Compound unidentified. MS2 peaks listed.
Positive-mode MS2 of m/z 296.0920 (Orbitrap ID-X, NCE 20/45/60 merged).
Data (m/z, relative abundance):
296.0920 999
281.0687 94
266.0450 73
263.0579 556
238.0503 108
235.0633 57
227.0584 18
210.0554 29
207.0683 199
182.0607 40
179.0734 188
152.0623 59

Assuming [M+H]+, what neutral mass results? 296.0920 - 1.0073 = 295.0847 Da.
Searched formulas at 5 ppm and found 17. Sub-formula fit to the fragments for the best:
C8H15FN5O4P +0.5 ppm, 99%
C17H13NO4 +0.9 ppm, 100%
C9H14F5NO4 +1.4 ppm, 79%
C15H15F2NOS +1.6 ppm, 80%
C12H14ClN5O2 +3.8 ppm, 84%
Rather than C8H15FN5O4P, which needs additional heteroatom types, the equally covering C17H13NO4 is selected (+0.9 ppm, RDBE 12).
So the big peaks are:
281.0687 C16H11NO4+, loss of a methyl radical (CH3)
266.0450 C15H8NO4+, loss of C2H6
263.0579 C16H9NO3+, loss of CH5O
238.0503 C14H8NO3+, loss of C3H6O
235.0633 C15H9NO2+, loss of C2H5O2
207.0683 C14H9NO+, loss of C3H5O3
Observed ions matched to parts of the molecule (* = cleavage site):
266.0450 *Oc1c(O*)c(O)c2c3c(cc4ccccc42)NC(=O)c13
235.0633 *c1c(*)c(O)c2c3c(cc4ccccc42)NC(=O)c13
Which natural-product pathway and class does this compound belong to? Alkaloids; Tyrosine alkaloids; Aporphine alkaloids
Family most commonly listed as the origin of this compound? Piperaceae
What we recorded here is Piperolactam D, with formula C17H13NO4 and SMILES COc1c(OC)c(O)c2c3c(cc4ccccc42)NC(=O)c13.
